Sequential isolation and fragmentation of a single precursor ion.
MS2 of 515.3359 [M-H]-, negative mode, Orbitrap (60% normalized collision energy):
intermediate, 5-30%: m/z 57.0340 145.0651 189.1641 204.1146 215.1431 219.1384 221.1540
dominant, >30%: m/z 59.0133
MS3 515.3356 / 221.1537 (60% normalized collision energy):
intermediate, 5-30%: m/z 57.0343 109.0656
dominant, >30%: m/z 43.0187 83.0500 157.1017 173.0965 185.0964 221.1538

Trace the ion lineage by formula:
C31H47O6-, minus C17H26O4 gives C14H21O2-
Formula	C31H48O6
Np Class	Terpenoids / Triterpenoids / Fusidane triterpenoids
Smiles	CC(=O)OC1CC2(C)C(CC(O)C3C4(C)CCC(O)C(C)C4CCC32C)C1=C(CCC=C(C)C)C(=O)O
Name	fusidic acid
Reported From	Escherichia coli
